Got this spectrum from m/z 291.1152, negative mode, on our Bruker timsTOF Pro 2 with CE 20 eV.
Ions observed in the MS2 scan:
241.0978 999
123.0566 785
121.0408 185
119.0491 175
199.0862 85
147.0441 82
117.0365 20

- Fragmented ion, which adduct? [M-H]-
- Candidate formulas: C15H17FN2O3 (+0.5 ppm), C11H16N8S (+2.1 ppm), C12H21ClF4O (+2.6 ppm), C15H20N2O2S (-7.1 ppm); 31 CHNOPSFCl formulas within 10 ppm
- Chemical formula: C15H17FN2O3
- Deduce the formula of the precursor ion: C15H16FN2O3-
- What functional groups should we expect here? amide; lactam; benzene ring; aryl fluoride
- SMILES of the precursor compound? O=C1CC(C(=O)NC2(c3ccccc3F)COC2)CCN1
